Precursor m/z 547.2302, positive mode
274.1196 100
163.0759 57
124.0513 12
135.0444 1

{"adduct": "[2M+H]+", "formula": "C14H15N3O3", "fragments": "274.1196 C14H16N3O3+, 163.0759 C10H11O2+, 124.0513 C5H6N3O+", "smiles": "Oc1cc(NCc2ccc3c(c2)OCCCO3)ncn1", "instrument": "Bruker timsTOF Pro 2", "collision_energy": "40 eV", "ccs": "215.9"}
